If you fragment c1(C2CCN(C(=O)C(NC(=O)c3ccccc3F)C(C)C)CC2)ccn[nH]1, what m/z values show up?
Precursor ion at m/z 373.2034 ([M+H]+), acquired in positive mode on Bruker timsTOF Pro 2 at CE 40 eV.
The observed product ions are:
123.0245 = 67 [C7H4FO+]; 135.0923 = 4
150.1033 = 13; 152.1188 = 100
194.0984 = 30 [C11H13FNO+]
